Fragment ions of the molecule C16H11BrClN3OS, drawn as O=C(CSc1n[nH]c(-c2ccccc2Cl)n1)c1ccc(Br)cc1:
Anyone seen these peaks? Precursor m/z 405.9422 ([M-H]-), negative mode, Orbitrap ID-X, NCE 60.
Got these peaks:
abundant (>30%): m/z 57.9750 78.9181 [Br-] 142.0399 [C8H4N3-] 178.0163 [C8H5ClN3-] 180.9744
less abundant (5-30%): m/z 41.0139 41.9979 66.0090 [C2N3-] 70.9828 144.9980 178.9489 [C8H4Br-] 187.0194 208.9804
low abundance (<5%): m/z 56.9800 [C2HS-] 150.0106
